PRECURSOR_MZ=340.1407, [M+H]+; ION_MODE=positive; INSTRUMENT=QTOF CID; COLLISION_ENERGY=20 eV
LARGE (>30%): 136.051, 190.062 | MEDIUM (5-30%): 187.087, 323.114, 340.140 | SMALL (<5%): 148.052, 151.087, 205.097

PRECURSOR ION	C17H18N5O3+
FRAGMENTS	323.114 C17H15N4O3+, 190.062 C9H8N3O2+, 187.087 C11H11N2O+, 148.052 C7H6N3O+, 136.051 C6H6N3O+
FORMULA	C17H17N5O3
SMILES	Cc1cc(C(N)=O)ccc1NC(=O)CCn1nc2ccccn2c1=O
